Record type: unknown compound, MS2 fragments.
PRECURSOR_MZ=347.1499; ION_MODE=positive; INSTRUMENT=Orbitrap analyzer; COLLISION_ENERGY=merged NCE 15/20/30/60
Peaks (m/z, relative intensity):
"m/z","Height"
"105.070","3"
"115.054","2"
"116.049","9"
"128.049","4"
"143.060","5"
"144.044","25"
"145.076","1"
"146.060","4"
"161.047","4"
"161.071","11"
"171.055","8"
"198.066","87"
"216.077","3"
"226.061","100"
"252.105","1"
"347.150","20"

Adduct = [M+H]+
Formula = C20H18N4O2
Smiles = O=C(Cn1c(-c2nnco2)cc2ccccc21)NCCc1ccccc1
